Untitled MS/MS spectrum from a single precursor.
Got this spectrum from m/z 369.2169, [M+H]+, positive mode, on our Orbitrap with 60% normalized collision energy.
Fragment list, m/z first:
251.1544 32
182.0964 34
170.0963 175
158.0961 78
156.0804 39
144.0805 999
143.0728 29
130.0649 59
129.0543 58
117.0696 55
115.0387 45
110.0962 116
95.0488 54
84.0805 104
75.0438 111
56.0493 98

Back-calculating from [M+H]+, 369.2169 - 1.0073 yields a neutral mass of 368.2096 Da.
With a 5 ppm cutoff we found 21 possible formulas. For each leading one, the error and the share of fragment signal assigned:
C20H30F2N2S -0.4 ppm, 89%
C22H28N2O3 -1.0 ppm, 100%
C16H29N6O2P +1.8 ppm, 93%
C15H25FN8O2 +3.2 ppm, 93%
C19H29FN2O4 -4.1 ppm, 88%
m/z 115.0387 unexplained by C16H29N6O2P; explained by C22H28N2O3 as C5H7O3+.
Fragment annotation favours C22H28N2O3, with a -1.0 ppm error and RDBE of 10.
Peak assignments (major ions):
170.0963 C12H12N+, loss of C10H17NO3
144.0805 C10H10N+, loss of C12H19NO3
110.0962 C7H12N+, loss of C15H17NO3
84.0805 C5H10N+, loss of C17H19NO3; tetrahydropyridinium (piperidine type)
75.0438 C3H7O2+, loss of C19H22N2O
Product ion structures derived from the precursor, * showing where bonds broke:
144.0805 *CCc1c(*)[nH]c2ccccc12
Confirmed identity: Hirsutine, C22H28N2O3, CCC1CN2CCc3c([nH]c4ccccc34)C2CC1C(=COC)C(=O)OC
What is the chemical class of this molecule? Corynanthean-type alkaloids
Found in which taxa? Uncaria rhynchophylla, Uncaria callophylla, Mitragyna speciosa and 10 more
